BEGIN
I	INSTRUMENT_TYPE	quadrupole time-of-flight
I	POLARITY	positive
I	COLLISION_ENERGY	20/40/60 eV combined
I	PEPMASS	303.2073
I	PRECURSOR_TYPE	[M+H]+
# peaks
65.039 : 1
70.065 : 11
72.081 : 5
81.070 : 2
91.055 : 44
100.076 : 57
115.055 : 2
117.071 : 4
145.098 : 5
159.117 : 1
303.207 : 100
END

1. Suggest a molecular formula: C18H26N2O2
2. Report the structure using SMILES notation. CN1CCOC(C(=O)NCC2(Cc3ccccc3)CCC2)C1
